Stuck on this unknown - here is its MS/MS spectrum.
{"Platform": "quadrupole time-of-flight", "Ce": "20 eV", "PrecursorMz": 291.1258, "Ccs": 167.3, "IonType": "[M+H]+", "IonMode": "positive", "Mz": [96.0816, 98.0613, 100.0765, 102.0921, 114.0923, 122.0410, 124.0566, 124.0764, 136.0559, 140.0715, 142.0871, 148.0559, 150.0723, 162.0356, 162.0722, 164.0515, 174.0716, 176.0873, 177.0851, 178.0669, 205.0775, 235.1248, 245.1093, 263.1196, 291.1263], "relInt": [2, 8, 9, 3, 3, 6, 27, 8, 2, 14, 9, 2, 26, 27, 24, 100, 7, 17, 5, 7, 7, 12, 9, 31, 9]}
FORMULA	C14H15FN4O2
SMILES	c1(-n2cc(C(=O)N3CCOCC3C)nn2)ccc(F)cc1
